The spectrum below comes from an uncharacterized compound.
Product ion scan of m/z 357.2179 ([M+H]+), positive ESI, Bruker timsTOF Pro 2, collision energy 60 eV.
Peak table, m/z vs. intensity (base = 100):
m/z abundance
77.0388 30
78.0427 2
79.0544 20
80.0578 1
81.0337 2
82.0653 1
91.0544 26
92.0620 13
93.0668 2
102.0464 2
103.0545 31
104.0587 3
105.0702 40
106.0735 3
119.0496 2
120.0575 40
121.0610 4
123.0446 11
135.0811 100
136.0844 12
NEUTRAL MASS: 356.2100
PRECURSOR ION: C21H29N2O3+
FRAGMENTS: 135.0811 C9H11O+, 120.0575 C8H8O+, 105.0702 C8H9+
DIAGNOSTIC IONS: 91.0544 = benzyl/tropylium, 77.0388 = phenyl
FORMULA: C21H28N2O3
RDBE: 9
GROUPS: amide, methoxy, tertiary amine, benzene ring, piperidine, furan
SMILES: C(c1ccc(C)c(OC)c1)N1CCC(NC(=O)c2cc(C)oc2C)CC1
